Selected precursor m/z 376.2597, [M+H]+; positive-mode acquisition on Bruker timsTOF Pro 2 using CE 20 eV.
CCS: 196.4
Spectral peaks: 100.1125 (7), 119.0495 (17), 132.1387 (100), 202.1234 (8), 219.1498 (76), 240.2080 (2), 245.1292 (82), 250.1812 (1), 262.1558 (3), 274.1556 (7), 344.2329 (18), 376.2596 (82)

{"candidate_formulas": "C21H33N3O3 (+0.6 ppm), C16H34ClN7O (+2.9 ppm), C21H36ClF2N (+5.3 ppm), C21H33F4N (-6.6 ppm), C19H32F3N3O (+7.1 ppm); 20 CHNOPSFCl formulas within 10 ppm", "formula": "C21H33N3O3", "fragments": "245.1292 C14H17N2O2+, 219.1498 C13H19N2O+, 132.1387 C7H18NO+", "groups": "amide; methoxy; urea; benzene ring; piperidine", "smiles": "COC(CNC(=O)NC1CCN(C(=O)c2ccc(C)cc2)CC1)C(C)(C)C"}
